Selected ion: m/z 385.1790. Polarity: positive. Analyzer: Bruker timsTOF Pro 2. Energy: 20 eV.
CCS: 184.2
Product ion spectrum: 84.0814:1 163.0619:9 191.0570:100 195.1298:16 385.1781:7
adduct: [M+H]+
precursor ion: C19H22FN6O2+
fragments: 195.1298 C11H16FN2+, 191.0570 C8H7N4O2+, 163.0619 C7H7N4O+
formula: C19H21FN6O2
smiles: Cn1ncc2c(=O)n(CC(=O)N3CCC(Nc4ccccc4F)CC3)cnc21
